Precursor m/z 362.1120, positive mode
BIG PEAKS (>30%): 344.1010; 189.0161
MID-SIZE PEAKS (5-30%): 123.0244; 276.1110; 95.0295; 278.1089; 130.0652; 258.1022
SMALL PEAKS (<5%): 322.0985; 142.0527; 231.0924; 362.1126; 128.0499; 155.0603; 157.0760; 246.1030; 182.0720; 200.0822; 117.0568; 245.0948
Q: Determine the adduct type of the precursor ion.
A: [M+H]+
Q: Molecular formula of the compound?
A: C18H14F3N3O2
Q: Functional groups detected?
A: amide, benzene ring, pyrazole, trifluoromethyl
Q: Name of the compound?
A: N-(4-methyl-1-phenyl-1H-pyrazol-3-yl)-2-(trifluoromethoxy)benzamide
Q: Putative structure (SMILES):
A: Cc1cn(-c2ccccc2)nc1NC(=O)c1ccccc1OC(F)(F)F
Q: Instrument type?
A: Bruker timsTOF Pro 2
Q: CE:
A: 40 eV
Q: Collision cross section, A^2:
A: 177.2
